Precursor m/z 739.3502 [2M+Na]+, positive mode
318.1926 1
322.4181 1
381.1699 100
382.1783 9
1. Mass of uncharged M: 358.1805
2. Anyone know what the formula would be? C19H23FN4O2
3. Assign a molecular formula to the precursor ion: C38H46F2N8NaO4+
4. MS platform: Bruker timsTOF Pro 2
5. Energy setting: 60 eV
6. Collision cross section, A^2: 271.7
